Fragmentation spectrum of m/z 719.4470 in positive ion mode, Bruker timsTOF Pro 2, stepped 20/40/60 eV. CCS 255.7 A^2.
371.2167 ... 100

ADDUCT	[2M+Na]+
FORMULA	C17H28N6O2
RDBE	7
SMILES	CC(C)C(=O)NCC1CCCN(C(=O)NCCNc2ncccn2)C1
